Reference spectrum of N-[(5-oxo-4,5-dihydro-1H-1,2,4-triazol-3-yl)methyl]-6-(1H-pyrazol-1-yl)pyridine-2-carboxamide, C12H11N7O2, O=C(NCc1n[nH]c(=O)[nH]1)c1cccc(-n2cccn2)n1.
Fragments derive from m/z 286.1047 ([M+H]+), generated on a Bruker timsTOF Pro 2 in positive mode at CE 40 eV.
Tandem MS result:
mz,intensity
90.034,4
98.035,9
117.045,40
144.056,100
171.068,10
172.052,2
